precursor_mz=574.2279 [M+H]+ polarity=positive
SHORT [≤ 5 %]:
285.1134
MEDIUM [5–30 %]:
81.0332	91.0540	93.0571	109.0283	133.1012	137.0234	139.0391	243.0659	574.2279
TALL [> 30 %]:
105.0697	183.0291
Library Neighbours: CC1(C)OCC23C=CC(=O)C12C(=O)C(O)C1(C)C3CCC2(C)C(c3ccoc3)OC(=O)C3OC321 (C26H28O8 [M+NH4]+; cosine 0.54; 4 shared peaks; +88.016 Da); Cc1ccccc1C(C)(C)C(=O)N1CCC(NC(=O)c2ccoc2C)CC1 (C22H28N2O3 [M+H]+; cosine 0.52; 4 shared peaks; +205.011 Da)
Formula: C33H35NO6S
Fragments: 243.0659 C14H11O4+, 137.0234 C7H5O3+, 133.1012 C10H13+, 109.0283 C6H5O2+, 105.0697 C8H9+, 93.0571 C6H7N+, 91.0540 C7H7+, 81.0332 C5H5O+
Diagnostic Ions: 91.0540 = benzyl/tropylium
Groups: amide, sulfone, phenol, benzene ring
Smiles: C(C)(C)(C)c1ccccc1S(=O)(=O)c1ccc(NC(=O)c2cc(Cc3ccccc3C(C)C)c(O)c(O)c2O)cc1
Name: TW-37
Instrument: Orbitrap ID-X
Collision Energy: stepped or merged NCE 20/45/60
